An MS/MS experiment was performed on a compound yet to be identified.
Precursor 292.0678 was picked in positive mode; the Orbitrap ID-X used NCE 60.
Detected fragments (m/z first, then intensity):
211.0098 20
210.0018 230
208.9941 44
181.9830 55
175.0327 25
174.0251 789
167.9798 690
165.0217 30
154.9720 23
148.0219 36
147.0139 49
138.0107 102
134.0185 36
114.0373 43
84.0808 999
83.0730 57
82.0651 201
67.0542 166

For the [M+H]+ case the neutral comes to 292.0678 - 1.0073 = 291.0605 Da.
We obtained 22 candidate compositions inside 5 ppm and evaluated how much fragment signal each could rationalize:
C10H15FN3O2PS -0.5 ppm, 100%
C14H14ClN3S +2.8 ppm, 100%
C7H13F3N3O4P +3.3 ppm, 88%
Parsimony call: C14H14ClN3S (+2.8 ppm, RDBE 9) beats C10H15FN3O2PS, which covers the fragments equally but needs more heteroatom kinds.
Annotated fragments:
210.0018 C9H7ClN2S+, loss of C5H8N
208.9941 C9H6ClN2S+, loss of C5H9N
174.0251 C9H6N2S+, loss of C5H9ClN
84.0808 C5H10N+, loss of C9H5ClN2S
83.0730 C5H9N+, loss of C9H6ClN2S
82.0651 C5H8N+, loss of C9H7ClN2S
67.0542 C5H7+, loss of C9H8ClN3S
Structural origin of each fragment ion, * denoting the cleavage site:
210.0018 *Nc1nc(-c2ccc(Cl)cc2)cs1
208.9941 *Nc1nc(-c2ccc(Cl)cc2)cs1
174.0251 *Nc1nc(-c2ccc(*)cc2)cs1
84.0808 *N=C1CCCC1
Which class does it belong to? Organoheterocyclic compounds > Azoles > Thiazoles
Thus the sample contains CPTH2 (C14H14ClN3S), drawn as Clc1ccc(-c2csc(NN=C3CCCC3)n2)cc1.
